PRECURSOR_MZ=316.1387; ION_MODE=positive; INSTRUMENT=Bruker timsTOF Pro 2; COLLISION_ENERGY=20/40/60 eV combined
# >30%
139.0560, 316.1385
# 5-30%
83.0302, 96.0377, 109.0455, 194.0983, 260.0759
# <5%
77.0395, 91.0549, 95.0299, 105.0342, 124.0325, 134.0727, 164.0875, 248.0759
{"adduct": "[M+H]+", "neutral_mass": "315.1304", "precursor_ion": "C15H23FNO3S+", "fragments": "260.0759 C11H15FNO3S+; 194.0983 C11H13FNO+; 139.0560 C8H8FO+; 109.0455 C7H6F+; 96.0377 C6H5F+", "diagnostic_ions": "109.0455 = fluorobenzyl", "formula": "C15H22FNO3S", "rdbe": "5", "groups": "methoxy; tertiary amine; benzene ring; aryl fluoride", "smiles": "COc1cccc(CN2CCC(C)(C)S(=O)(=O)CC2)c1F", "name": "4-[(2-fluoro-3-methoxyphenyl)methyl]-7,7-dimethyl-1lambda6,4-thiazepane-1,1-dione"}
